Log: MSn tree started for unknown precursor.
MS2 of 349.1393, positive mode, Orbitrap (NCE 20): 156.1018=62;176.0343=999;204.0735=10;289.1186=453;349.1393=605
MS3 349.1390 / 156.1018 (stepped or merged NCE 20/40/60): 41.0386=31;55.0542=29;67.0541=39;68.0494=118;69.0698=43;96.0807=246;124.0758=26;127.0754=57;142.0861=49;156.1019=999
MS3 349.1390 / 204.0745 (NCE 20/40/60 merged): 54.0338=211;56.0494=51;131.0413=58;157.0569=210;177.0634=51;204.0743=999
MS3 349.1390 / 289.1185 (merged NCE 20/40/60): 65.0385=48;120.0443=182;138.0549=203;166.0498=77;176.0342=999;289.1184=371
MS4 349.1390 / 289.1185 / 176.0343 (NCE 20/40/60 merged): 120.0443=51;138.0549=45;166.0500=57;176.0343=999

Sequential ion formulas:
C17H21N2O6+, minus C9H7NO4 gives C8H14NO2+
C17H21N2O6+, minus C2H4O2 gives C15H17N2O4+, minus C6H11NO gives C9H6NO3+
Adduct: [M+H]+
Formula: C17H20N2O6
Smiles: COC(=O)C(O)C1CCN(C(=O)c2cccc3c2oc(=O)n3C)CC1
